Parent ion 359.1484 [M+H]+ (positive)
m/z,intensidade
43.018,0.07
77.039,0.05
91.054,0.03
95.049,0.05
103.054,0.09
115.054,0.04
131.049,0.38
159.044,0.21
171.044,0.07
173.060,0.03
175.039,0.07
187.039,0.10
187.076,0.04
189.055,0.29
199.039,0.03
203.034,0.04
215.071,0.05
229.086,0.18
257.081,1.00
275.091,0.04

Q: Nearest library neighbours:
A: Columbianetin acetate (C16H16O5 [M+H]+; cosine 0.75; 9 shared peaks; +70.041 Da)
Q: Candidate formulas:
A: C20H22O6 (-1.4 ppm), C19H17F3N4 (+1.7 ppm), C17H14N10 (+2.3 ppm), C13H22N6O4S (-3.4 ppm); 41 CHNOPSFCl formulas within 5 ppm
Q: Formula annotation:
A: C20H22O6
Q: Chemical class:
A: Phenylpropanoids and polyketides > Coumarins and derivatives
Q: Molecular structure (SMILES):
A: C=C1COC(c2c(OC)ccc3ccc(=O)oc23)C1OC(=O)CC(C)C
Q: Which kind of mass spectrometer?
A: Orbitrap ID-X, MSn scans merged into one pseudo-MS2
Q: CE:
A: stepped or merged NCE 15/20/40/60
